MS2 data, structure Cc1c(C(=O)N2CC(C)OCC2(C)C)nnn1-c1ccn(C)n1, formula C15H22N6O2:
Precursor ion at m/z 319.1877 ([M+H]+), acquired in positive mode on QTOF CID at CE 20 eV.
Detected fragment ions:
n,mz,RA
1,134.072,0.04
2,136.087,0.05
3,162.066,0.50
4,164.083,0.17
5,176.120,0.07
6,178.096,0.07
7,190.072,0.04
8,190.100,0.03
9,219.125,0.13
10,247.131,1.00
11,291.183,0.04
12,319.188,0.06
Ion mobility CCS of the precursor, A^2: 257.2
